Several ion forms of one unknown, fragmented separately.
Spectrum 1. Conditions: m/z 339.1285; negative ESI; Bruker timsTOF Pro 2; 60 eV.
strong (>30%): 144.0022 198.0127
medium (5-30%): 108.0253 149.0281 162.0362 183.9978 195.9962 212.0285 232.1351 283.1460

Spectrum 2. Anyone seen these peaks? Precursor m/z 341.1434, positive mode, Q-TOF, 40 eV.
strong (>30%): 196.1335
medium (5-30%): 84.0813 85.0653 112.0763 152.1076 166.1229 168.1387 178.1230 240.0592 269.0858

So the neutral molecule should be 340.1358 from 339.1285 as [M-H]-; 340.1361 from 341.1434 as [M+H]+.
FORMULA: C17H22ClFN2O2
FRAGMENTS: from the [M+H]+ precursor, 269.0858 C13H15ClFN2O+, 196.1335 C11H18NO2+, 168.1387 C10H18NO+, 112.0763 C6H10NO+, 85.0653 C5H9O+
SMILES: c1(F)ccc(NC(=O)C2CCN(CC3CCCO3)CC2)cc1Cl
